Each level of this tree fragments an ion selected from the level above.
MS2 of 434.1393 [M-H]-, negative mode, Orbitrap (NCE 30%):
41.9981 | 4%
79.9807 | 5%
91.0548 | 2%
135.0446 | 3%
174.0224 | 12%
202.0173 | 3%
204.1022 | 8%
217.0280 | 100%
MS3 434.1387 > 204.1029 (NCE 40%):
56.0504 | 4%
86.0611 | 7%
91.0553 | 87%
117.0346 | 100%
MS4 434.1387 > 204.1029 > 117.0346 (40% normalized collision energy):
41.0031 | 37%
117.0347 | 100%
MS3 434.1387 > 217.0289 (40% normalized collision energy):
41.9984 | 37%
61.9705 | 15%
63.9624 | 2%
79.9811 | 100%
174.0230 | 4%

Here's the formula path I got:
C20H24N3O6S- -(C8H10N2O4S)-> C12H14NO2- -(C4H9NO)-> C8H5O-
C20H24N3O6S- -(C13H15NO2)-> C7H9N2O4S-
Q: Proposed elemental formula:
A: C20H25N3O6S
Q: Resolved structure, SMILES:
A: Cc1oc(C)c(S(N)(=O)=O)c1C(=O)NCC(C(=O)N1CCOCC1)c1ccccc1
